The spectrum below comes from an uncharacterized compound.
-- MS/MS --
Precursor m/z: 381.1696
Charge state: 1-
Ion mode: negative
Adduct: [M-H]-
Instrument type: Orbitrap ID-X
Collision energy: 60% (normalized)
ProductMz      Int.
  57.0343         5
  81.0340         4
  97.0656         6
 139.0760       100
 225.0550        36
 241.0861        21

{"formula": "C23H26O5", "smiles": "CC1(C)CC(=O)C2=C(C1)OC1=C(C(=O)CC(C)(C)C1)C2c1ccc(O)cc1O"}
